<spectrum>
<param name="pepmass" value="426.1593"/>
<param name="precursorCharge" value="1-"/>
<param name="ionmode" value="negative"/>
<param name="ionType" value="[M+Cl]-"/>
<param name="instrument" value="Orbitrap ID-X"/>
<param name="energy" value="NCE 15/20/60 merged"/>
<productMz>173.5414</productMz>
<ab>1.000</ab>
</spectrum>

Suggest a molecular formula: C23H25N3O3. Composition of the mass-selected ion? C23H25ClN3O3-. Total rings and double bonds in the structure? 13.
